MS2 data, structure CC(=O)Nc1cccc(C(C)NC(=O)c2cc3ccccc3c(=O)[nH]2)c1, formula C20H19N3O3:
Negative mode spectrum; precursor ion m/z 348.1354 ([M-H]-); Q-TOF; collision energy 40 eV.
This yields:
strong (>30%): 144.0455 160.0768
medium (5-30%): 118.0660
Ion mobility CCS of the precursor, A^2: 181.9
